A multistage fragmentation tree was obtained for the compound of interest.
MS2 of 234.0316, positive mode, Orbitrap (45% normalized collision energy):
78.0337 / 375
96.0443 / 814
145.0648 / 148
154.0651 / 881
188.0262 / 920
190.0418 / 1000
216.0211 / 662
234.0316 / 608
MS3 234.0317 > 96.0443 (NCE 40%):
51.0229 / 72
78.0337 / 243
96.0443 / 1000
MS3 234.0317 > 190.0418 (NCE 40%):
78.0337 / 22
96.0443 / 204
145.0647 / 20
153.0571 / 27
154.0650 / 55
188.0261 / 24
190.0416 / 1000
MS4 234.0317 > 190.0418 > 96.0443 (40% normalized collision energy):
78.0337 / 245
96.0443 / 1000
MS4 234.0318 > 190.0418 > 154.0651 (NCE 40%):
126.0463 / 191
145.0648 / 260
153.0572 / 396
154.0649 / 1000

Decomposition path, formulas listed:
C12H9ClNO2+ -(CO2)-> C11H9ClN+ -(ClH)-> C11H8N+
Question: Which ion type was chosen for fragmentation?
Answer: [M+H]+
Question: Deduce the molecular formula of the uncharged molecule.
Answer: C12H8ClNO2
Question: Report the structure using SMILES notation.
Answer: O=C(O)c1cc(-c2ccccn2)ccc1Cl
